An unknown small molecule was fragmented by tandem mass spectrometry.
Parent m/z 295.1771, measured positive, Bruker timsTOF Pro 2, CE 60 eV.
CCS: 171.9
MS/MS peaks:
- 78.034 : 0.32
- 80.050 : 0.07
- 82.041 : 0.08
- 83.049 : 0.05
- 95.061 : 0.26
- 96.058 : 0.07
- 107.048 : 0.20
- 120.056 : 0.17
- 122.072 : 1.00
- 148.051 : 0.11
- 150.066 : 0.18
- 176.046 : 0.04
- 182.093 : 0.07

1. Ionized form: [M+H]+
2. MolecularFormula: C14H22N4O3
3. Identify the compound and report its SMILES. CCC(CC)NC(=O)c1nnc2n1CC(C(=O)OC)CC2
